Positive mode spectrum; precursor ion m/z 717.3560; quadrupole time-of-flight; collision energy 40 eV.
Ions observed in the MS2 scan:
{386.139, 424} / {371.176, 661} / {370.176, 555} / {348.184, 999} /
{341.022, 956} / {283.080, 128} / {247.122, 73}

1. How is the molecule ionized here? [2M+Na]+
2. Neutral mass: 347.1845
3. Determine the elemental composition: C18H25N3O4
4. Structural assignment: C1CN(CC(O)COc2ccc(C#N)cc2)CC(=O)N(CCOC)C1
